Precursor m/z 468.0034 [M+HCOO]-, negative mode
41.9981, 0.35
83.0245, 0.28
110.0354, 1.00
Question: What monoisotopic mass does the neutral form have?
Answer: 423.0057
Question: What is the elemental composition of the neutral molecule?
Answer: C17H12Cl3N5O2
Question: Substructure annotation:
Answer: amide; ketone; benzene ring; aryl chloride
Question: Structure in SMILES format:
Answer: NC(=O)c1nnn(Cc2cc(Cl)c(C(=O)c3ccc(Cl)cc3)c(Cl)c2)c1N
Question: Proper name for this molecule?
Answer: Carboxyamidotriazole
Question: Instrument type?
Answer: Orbitrap ID-X
Question: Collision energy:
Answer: 60% (normalized)
